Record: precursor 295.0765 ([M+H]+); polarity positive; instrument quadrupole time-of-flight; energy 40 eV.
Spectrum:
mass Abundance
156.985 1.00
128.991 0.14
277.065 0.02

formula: C13H12ClFN4O
fragments: 156.985 C7H3ClFO+, 128.991 C6H3ClF+
smiles: Cc1nnc(NC(=O)c2ccc(F)cc2Cl)n1C1CC1
